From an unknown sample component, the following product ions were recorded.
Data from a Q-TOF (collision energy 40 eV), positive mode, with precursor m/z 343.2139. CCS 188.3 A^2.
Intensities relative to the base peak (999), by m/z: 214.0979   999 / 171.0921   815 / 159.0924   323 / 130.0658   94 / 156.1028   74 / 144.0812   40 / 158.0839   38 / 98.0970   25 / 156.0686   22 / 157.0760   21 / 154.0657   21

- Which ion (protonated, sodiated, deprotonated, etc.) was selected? [M+H]+
- Neutral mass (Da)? 342.2056
- What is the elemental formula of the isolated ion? C19H27N4O2+
- Which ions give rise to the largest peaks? 214.0979 C12H12N3O+; 171.0921 C11H11N2+; 159.0924 C10H11N2+
- What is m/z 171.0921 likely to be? C11H11N2+
- Neutral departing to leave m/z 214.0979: C7H15NO
- Elemental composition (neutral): C19H26N4O2
- Double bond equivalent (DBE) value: 9
- Which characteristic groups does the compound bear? methoxy; urea; benzene ring; piperidine; pyrazole
- Tentative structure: COC1CN(C(=O)NCc2cn(-c3ccccc3)nc2C)CCC1C
- Record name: 3-methoxy-4-methyl-N-[(3-methyl-1-phenyl-1H-pyrazol-4-yl)methyl]piperidine-1-carboxamide
